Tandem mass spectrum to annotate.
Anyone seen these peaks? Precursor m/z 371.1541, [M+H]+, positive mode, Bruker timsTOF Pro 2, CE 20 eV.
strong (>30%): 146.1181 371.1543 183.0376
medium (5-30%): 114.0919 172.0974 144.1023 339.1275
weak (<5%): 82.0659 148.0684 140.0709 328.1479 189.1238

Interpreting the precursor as [M+H]+ gives M = 371.1541 - 1.0073, i.e. 370.1468 Da.
Elemental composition C18H24ClFN2O3 (+2.4 ppm, RDBE 7), picked from 90 formulas within 10 ppm.
Going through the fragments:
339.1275 C17H21ClFN2O2+, loss of methanol (CH4O)
183.0376 C10H9ClF+, loss of C8H16N2O3
172.0974 C8H14NO3+, loss of C10H11ClFN
146.1181 C7H16NO2+, loss of C11H9ClFNO
144.1023 C7H14NO2+, loss of C11H11ClFNO
114.0919 C6H12NO+, loss of C12H13ClFNO2
82.0659 C5H8N+, loss of C13H17ClFNO3
Result: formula C18H24ClFN2O3, SMILES C1CC1C(NC(=O)N1CC(OC)CC1COC)c1ccc(F)c(Cl)c1
